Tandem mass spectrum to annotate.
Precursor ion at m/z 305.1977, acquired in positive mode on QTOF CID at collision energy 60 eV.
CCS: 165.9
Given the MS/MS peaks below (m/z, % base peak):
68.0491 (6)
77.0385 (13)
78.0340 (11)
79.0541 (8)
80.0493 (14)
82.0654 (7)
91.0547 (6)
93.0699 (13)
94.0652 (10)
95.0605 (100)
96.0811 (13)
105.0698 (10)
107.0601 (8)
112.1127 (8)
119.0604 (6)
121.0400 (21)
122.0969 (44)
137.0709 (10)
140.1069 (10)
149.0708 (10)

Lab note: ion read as [M+H]+, so M = 305.1977 - 1.0073 = 304.1904 Da.
12 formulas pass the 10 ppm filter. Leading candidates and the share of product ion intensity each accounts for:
C9H24N10S -0.6 ppm, 88%
C16H24N4O2 +1.6 ppm, 100%
C9H21FN10O +6.7 ppm, 88%
Best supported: C16H24N4O2, mass error +1.6 ppm, RDBE 7.
So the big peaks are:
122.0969 C8H12N+, loss of C8H13N3O2
121.0400 C6H5N2O+, loss of C10H20N2O
95.0605 C5H7N2+, loss of C11H18N2O2
80.0493 C5H6N+, loss of C11H19N3O2
77.0385 C6H5+, loss of C10H20N4O2
Likely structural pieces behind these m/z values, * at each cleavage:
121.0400 *C(=O)Nc1cccnc1
95.0605 *Nc1cccnc1
80.0493 *c1cccnc1
Formula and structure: C16H24N4O2; O=C(CCC1CCNCC1)NCCC(=O)Nc1cccnc1
